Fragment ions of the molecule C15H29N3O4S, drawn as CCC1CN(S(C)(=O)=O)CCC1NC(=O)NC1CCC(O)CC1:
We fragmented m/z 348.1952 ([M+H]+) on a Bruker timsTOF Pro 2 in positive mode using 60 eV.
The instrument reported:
major [>30%] at m/z 82.065 [C5H8N+]	112.112 [C7H14N+].
moderate [5-30%] at m/z 70.065 [C4H8N+]	79.055 [C6H7+]	81.070 [C6H9+]	83.073 [C5H9N+]	83.085 [C6H11+]	84.081 [C5H10N+]	95.084 [C7H11+]	96.081 [C6H10N+]	110.098 [C7H12N+].
